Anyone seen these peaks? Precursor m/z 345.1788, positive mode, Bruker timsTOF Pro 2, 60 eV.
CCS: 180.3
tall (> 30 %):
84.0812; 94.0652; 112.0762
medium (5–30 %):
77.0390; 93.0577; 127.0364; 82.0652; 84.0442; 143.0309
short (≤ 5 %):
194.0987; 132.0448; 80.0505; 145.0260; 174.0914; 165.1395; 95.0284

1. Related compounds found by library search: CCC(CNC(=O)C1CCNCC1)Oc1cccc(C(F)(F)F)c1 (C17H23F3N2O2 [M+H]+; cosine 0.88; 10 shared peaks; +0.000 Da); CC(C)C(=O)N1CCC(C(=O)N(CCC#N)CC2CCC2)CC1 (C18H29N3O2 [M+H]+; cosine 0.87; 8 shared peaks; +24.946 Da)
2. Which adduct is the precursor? [M+H]+
3. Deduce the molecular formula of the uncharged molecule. C17H23F3N2O2
4. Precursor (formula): C17H24F3N2O2+
5. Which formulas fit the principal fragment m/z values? 112.0762 C6H10NO+, 94.0652 C6H8N+, 84.0812 C5H10N+
6. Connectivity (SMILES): CCC(CNC(=O)C1CCNCC1)Oc1ccccc1C(F)(F)F
